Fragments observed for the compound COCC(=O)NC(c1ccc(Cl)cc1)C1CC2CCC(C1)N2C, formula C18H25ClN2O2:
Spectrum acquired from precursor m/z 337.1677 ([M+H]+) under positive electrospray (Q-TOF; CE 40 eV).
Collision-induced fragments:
[248.1208, 100] C15H19ClN+; [125.0159, 24] C7H6Cl+; [82.0659, 5] C5H8N+; [191.0628, 5]; [96.0818, 5] C6H10N+; [163.0317, 4] C10H8Cl+; [123.1049, 4] C8H13N+; [151.0314, 3] C9H8Cl+; [337.1692, 3] C18H26ClN2O2+; [189.0472, 3]
CCS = 183.0
